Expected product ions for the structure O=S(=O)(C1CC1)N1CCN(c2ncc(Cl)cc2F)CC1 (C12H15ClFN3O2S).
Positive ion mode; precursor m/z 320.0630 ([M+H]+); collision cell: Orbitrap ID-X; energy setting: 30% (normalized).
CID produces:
s, > 30 %: 68.049 [C4H6N+] 69.057 [C4H7N+] 147.012 [C5H5ClFN2+] 215.062 320.063 [C12H16ClFN3O2S+]. m, 5–30 %: 71.060 158.017 [C7H6ClFN+] 172.020 173.028 [C7H7ClFN2+] 174.035 200.039 [C8H8ClFN3+]. w, ≤ 5 %: 195.056.
